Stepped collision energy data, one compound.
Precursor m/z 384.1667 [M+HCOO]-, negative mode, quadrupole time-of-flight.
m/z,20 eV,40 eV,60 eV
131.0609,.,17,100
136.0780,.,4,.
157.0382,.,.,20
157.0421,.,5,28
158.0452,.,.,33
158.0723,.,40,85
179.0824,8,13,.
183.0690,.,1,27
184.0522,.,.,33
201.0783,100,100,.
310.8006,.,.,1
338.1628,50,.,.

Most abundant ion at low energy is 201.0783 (C10H9N4O-); at high energy it is 131.0609 (C8H7N2-).
formula	C18H21N5O2
smiles	C1CCC2(NC(=O)Nc3cnn(-c4ccccc4)c3)CC(=O)NC2C1
